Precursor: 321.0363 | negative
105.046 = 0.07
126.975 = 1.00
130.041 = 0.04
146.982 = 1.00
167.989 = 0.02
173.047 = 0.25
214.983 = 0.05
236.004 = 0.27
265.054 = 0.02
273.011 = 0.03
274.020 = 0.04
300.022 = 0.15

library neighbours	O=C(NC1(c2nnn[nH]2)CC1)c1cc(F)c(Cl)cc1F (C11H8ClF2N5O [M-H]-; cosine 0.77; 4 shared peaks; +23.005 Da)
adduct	[M-H]-
formula	C14H9ClF2N4O
precursor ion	C14H8ClF2N4O-
fragments	274.020 C13H6ClFN3O-, 173.047 C8H5N4O-, 146.982 C6H2ClF2-, 130.041 C7H4N3-, 126.975 C6HClF-
smiles	c1(C)ccn2c(NC(=O)c3cc(F)c(Cl)cc3F)nnc2c1
name	4-chloro-2,5-difluoro-N-{7-methyl-[1,2,4]triazolo[4,3-a]pyridin-3-yl}benzamide
instrument	Bruker timsTOF Pro 2
collision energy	40 eV
ccs	170.7
